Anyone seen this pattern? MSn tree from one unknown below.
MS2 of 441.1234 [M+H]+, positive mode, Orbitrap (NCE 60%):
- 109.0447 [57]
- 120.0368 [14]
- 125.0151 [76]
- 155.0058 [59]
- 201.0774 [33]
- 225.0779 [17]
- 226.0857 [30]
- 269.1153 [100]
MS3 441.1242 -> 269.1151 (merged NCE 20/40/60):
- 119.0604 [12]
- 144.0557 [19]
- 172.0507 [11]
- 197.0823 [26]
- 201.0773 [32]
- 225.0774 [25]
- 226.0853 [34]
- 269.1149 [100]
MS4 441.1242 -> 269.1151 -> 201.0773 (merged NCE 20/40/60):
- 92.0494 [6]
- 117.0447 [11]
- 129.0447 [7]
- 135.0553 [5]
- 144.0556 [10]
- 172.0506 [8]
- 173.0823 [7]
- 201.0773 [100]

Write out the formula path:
C21H19ClFN6O2+ -(C8H6ClFO)-> C13H13N6O+ -(C3H4N2)-> C10H9N4O+
1. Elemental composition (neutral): C21H18ClFN6O2
2. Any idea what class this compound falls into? Pyrimidines and pyrimidine derivatives
3. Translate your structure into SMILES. Cn1nccc1Nc1nccc(-c2ccn(C(CO)c3ccc(Cl)c(F)c3)c(=O)c2)n1
4. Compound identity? Ravoxertinib
